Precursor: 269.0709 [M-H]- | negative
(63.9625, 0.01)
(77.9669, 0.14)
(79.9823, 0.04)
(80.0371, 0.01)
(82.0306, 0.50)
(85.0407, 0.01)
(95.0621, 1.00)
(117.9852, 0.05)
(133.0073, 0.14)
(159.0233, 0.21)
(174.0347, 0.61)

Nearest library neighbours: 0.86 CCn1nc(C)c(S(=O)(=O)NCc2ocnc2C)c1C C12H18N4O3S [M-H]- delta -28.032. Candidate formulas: C8H16F2N4S2 (-1.0 ppm), C10H14N4O3S (-1.8 ppm), C7H16Cl2N6O (+7.1 ppm), C8H13F3N4OS (+7.3 ppm), C8H19N2O4PS (-7.9 ppm); 29 CHNOPSFCl formulas within 10 ppm. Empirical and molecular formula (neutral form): C10H14N4O3S. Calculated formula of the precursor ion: C10H13N4O3S-. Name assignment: 1,3-dimethyl-N-[(4-methyl-1,3-oxazol-5-yl)methyl]-1H-pyrazole-4-sulfonamide. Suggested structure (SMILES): Cc1nn(C)cc1S(=O)(=O)NCc1ocnc1C. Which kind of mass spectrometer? Bruker timsTOF Pro 2. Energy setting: 40 eV. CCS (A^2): 159.4.
